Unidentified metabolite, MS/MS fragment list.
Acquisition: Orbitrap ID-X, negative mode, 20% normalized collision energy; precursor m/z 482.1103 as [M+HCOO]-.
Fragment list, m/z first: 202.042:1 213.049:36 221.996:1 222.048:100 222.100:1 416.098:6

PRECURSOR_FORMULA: C23H18F2N5O3S-. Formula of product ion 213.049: C12H9N2S-. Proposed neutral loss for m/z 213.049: C11H9F2N3O3. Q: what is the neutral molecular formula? C22H17F2N5OS. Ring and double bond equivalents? 16. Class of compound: Phenylpropanes. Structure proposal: CC(c1nc(-c2ccc(C#N)cc2)cs1)C(O)(Cn1cncn1)c1ccc(F)cc1F. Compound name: Ravuconazole.
